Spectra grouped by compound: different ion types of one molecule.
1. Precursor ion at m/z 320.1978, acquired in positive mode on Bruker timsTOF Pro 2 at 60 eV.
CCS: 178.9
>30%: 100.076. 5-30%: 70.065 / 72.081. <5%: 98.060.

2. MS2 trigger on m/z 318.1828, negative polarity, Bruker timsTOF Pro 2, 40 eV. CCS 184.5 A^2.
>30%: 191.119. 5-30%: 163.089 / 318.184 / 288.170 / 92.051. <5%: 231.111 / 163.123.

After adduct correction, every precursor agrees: 319.1905 from 320.1978 as [M+H]+, 319.1901 from 318.1828 as [M-H]-.
Write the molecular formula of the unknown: C17H25N3O3
MS2 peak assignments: from the [M+H]+ precursor, 100.076 C5H10NO+; 72.081 C4H10N+; 70.065 C4H8N+
Best-matching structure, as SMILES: CCN(CC)C(=O)c1cccc(NC(=O)CN2CCOCC2)c1
Structure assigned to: N,N-diethyl-3-[2-(morpholin-4-yl)acetamido]benzamide
